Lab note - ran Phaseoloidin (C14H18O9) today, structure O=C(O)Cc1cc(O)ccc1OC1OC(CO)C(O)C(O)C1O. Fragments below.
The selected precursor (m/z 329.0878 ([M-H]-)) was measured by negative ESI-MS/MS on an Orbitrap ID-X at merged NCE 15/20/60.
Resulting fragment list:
strong (>30%): 71.013 101.024 122.037 123.045 161.045
medium (5-30%): 55.018 73.029 85.029 108.021 113.024 159.030 329.088
